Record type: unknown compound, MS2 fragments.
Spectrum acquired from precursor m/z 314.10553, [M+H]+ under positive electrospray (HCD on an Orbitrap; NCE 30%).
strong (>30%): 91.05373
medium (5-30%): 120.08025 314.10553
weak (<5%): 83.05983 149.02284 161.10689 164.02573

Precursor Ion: C17H17ClN3O+
Fragments: 120.08025 C8H10N+; 91.05373 C7H7+
Diagnostic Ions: 91.05373 = benzyl/tropylium
Formula: C17H16ClN3O
Groups: nitrile, urea, benzene ring, aryl chloride
Name: 1-benzyl-3-(4-chlorophenyl)-1-(2-cyanoethyl)urea
Smiles: N#CCCN(Cc1ccccc1)C(=O)Nc1ccc(Cl)cc1
